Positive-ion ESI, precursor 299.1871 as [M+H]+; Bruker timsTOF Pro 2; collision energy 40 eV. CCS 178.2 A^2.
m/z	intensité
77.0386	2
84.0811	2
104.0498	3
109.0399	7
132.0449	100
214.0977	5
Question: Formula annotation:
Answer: C17H22N4O
Question: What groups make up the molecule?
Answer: amide, tertiary amine, benzene ring, piperidine, pyrazole
Question: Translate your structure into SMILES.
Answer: Cn1cc(C(=O)Nc2cccc(CN3CCCCC3)c2)cn1
